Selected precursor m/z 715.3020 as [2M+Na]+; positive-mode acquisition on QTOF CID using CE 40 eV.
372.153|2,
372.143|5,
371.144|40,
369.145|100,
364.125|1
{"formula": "C18H23ClN4O"}
